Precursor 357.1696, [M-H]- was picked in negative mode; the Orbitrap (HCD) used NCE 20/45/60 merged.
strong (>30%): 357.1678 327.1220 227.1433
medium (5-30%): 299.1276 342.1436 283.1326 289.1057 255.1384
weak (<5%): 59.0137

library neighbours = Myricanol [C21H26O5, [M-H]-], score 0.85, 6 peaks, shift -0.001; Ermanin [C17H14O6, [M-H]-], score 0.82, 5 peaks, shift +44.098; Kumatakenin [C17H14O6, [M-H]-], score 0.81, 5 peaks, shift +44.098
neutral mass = 358.1780
formula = C21H26O5
groups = phenol, alcohol, methoxy, benzene ring
smiles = COc1c2cc(c(O)c1OC)-c1cc(ccc1O)CCC(O)CCCC2
